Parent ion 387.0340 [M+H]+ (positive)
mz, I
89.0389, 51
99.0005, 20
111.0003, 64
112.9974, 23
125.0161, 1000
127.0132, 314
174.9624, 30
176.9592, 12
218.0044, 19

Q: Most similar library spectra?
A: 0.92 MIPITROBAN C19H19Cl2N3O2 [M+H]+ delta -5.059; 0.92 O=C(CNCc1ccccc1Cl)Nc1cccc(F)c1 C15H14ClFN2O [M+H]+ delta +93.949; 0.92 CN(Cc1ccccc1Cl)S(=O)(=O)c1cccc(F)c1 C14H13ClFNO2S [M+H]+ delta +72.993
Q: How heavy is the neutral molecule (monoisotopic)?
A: 386.0259
Q: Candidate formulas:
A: C16H16Cl2N2O3S (+2.2 ppm), C13H12F5N2O2PS (-2.6 ppm), C14H7ClN8O4 (-3.0 ppm), C22H10O5S (+4.7 ppm), C14H14N2O7S2 (+6.4 ppm); 226 CHNOPSFCl formulas within 10 ppm
Q: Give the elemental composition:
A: C16H16Cl2N2O3S
Q: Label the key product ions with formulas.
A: 174.9624 C6H4ClO2S+, 111.0003 C6H4Cl+, 89.0389 C7H5+
Q: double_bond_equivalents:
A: 9
Q: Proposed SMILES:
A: CN(CC(=O)NCc1ccc(Cl)cc1)S(=O)(=O)c1ccc(Cl)cc1
Q: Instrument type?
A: Bruker timsTOF Pro 2
Q: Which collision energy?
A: 20/40/60 eV combined
Q: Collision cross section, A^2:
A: 192.3
